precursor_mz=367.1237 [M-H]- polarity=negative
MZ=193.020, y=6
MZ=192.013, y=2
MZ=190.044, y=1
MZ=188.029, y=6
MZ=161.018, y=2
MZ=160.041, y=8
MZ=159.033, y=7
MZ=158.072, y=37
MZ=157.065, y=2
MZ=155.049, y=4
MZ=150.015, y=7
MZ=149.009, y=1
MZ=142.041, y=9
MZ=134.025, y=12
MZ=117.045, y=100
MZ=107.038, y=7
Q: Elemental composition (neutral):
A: C19H20N4O2S
Q: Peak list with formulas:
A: 158.072 C9H8N3-, 142.041 C8H4N3-, 134.025 C7H4NO2-
Q: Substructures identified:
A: amide; methoxy; thioether; benzene ring; pyrimidine
Q: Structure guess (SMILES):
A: COc1ccc(NC(=O)C(C)SCc2nc(N)c3ccccc3n2)cc1
Q: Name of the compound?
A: 2-{[(4-aminoquinazolin-2-yl)methyl]sulfanyl}-N-(4-methoxyphenyl)propanamide
Q: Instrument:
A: Bruker timsTOF Pro 2
Q: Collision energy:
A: 60 eV
Q: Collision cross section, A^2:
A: 191.8
